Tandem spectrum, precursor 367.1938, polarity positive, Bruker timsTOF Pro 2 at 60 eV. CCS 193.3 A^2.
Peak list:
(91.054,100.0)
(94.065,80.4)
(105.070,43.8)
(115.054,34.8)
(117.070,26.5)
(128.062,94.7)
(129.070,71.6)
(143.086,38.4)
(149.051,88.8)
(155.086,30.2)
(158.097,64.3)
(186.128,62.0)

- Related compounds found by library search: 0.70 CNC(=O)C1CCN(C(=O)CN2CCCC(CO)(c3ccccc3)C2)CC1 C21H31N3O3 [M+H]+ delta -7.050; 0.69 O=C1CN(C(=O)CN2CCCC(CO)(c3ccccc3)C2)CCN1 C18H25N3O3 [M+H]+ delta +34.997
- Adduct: [M+H]+
- Which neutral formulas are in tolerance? C13H25ClF2N8 (+1.8 ppm), C21H23FN4O (+2.6 ppm), C17H31FO5S (-3.0 ppm), C18H33ClFO2P (-7.0 ppm), C23H26O4 (+9.3 ppm); 55 CHNOPSFCl formulas within 10 ppm
- Formula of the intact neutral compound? C21H23FN4O
- Annotate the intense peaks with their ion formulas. 158.097 C11H12N+; 149.051 C8H6FN2+; 129.070 C10H9+; 94.065 C6H8N+; 91.054 C7H7+
- Library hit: 1-(1-{[3-(4-fluorophenyl)-1,2,4-oxadiazol-5-yl]methyl}-4-phenylpiperidin-4-yl)methanamine
- Structure, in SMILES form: NCC1(c2ccccc2)CCN(Cc2nc(-c3ccc(F)cc3)no2)CC1
